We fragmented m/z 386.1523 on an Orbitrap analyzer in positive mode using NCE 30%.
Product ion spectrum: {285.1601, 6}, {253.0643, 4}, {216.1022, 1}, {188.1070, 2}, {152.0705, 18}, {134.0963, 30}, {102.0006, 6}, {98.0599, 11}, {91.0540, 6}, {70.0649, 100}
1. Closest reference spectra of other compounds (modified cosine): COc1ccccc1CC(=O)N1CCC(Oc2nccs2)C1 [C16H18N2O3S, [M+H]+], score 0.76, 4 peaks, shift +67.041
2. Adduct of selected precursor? [M+H]+
3. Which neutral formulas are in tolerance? C15H23F4N3O2S (+0.8 ppm), C18H25F2N3S2 (-2.0 ppm), C20H23N3O3S (-2.6 ppm); 57 CHNOPSFCl formulas within 5 ppm
4. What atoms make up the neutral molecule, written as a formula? C20H23N3O3S
5. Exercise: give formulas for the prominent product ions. 285.1601 C17H21N2O2+, 253.0643 C11H13N2O3S+, 152.0705 C8H10NO2+, 134.0963 C9H12N+, 102.0006 C3H4NOS+, 98.0599 C5H8NO+, 91.0540 C7H7+, 70.0649 C4H8N+
6. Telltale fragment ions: 70.0649 = pyrrolinium (proline/pyrrolidine immonium)
7. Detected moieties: amide, lactam, benzene ring, pyrrolidine, thiazole
8. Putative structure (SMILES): Cc1ccc(N2CC(C(=O)N3CCC(Oc4nccs4)C3)CC2=O)cc1C
